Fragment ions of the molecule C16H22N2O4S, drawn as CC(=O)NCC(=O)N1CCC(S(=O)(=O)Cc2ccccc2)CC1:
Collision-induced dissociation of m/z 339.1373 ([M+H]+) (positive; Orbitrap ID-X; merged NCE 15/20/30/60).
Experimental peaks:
S, above 30% of base peak: 91.0538 [C7H7+], 240.1052 [C12H18NO2S+]
M, 5-30%: 56.0492 [C3H6N+], 84.0804 [C5H10N+], 297.1268 [C14H21N2O3S+], 339.1370 [C16H23N2O4S+]
W, below 5%: 55.0539 [C4H7+], 72.0440 [C3H6NO+], 82.0647 [C5H8N+], 100.0391 [C4H6NO2+], 174.1275
